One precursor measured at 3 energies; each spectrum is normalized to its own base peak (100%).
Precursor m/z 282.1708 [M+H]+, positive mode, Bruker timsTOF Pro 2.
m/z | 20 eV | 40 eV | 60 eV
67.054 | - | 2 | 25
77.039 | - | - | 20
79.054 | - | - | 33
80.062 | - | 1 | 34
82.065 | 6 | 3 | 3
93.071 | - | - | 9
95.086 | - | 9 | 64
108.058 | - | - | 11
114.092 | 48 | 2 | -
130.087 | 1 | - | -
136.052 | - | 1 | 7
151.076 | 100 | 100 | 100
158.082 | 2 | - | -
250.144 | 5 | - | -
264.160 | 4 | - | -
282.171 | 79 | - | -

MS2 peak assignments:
151.076 C9H11O2+, 114.092 C6H12NO+, 108.058 C7H8O+, 95.086 C7H11+, 80.062 C6H8+, 79.054 C6H7+, 77.039 C6H5+, 67.054 C5H7+
What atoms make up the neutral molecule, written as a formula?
C15H23NO4
Which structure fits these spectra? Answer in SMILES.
CCc1cc(C(=O)N2CC(OC)CC2CO)oc1CC
Proper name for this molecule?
[(2S,4R)-1-(4,5-diethylfuran-2-carbonyl)-4-methoxypyrrolidin-2-yl]methanol
